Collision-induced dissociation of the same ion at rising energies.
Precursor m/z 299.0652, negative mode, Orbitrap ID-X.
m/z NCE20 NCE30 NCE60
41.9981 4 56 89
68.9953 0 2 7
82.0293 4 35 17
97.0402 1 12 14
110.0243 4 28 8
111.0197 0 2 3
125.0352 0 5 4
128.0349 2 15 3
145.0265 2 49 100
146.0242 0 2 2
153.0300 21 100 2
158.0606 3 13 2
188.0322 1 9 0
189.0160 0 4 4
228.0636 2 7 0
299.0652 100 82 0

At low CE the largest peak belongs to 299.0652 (C13H10F3N2O3-); by high CE, 145.0265 (C7H4F3-) is largest.
What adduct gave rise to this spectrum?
[M-H]-
Product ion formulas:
158.0606 C10H8NO-, 153.0300 C6H5N2O3-, 145.0265 C7H4F3-, 110.0243 C5H4NO2-, 97.0402 C4H5N2O-, 82.0293 C4H4NO-, 41.9981 CNO-
Neutral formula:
C13H11F3N2O3
Enter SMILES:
O=C1CCC(NC(=O)c2ccccc2C(F)(F)F)C(=O)N1
